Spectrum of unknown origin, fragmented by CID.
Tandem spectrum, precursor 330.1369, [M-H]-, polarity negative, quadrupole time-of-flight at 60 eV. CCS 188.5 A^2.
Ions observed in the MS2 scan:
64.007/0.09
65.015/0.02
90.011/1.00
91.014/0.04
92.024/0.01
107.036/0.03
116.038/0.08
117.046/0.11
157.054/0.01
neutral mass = 331.1433
fragments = 90.011 C4N3-, 64.007 C3N2-
formula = C19H17N5O
smiles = CCc1ccc(NC(=O)c2ccc(-n3ncc(C#N)c3N)cc2)cc1
